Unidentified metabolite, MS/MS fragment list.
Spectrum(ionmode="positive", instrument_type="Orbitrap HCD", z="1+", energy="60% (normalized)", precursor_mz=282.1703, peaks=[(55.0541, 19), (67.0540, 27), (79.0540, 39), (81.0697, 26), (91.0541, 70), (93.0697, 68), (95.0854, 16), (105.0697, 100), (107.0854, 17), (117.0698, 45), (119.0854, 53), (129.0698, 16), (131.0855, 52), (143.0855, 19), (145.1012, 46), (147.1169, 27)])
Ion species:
[M+NH4]+
Anyone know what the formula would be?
C15H20O4
Name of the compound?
(4R)-3-methylidene-4-[(E)-3-methyl-4-(4-methyl-5-oxooxolan-2-yl)but-2-enyl]oxolan-2-one
Structure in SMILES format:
C=C1C(=O)OCC1CC=C(C)CC1CC(C)C(=O)O1
Give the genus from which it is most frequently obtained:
Anthemis
